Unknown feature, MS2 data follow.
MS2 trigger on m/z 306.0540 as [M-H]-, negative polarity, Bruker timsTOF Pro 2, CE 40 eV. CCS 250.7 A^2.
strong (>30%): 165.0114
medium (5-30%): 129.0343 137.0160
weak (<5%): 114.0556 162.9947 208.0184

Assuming [M-H]-, what neutral mass results? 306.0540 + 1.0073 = 307.0613 Da.
Neutral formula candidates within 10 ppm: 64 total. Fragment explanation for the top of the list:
C15H14ClNO4 +0.5 ppm, 100%
C10H11F2N3O6 -1.0 ppm, 100%
C14H14NO5P +1.0 ppm, 100%
C9H9N9O2S +4.2 ppm, 100%
Same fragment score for C15H14ClNO4 and C10H11F2N3O6; reported formula C15H14ClNO4 (error +0.5 ppm, RDBE 9).
MS2 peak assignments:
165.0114 C9H6ClO-, loss of C6H7NO3
137.0160 C8H6Cl-, loss of C7H7NO4
129.0343 C9H5O-, loss of C6H8ClNO3
Fragment-to-structure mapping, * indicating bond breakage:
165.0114 *C1=Cc2cc(Cl)ccc2OC1
129.0343 *C1=Cc2cc(*)ccc2OC1
Result: 1-(6-chloro-2H-chromene-3-carbonyl)pyrrolidine-3-carboxylic acid | C15H14ClNO4 | O=C(O)C1CCN(C(=O)C2=Cc3cc(Cl)ccc3OC2)C1
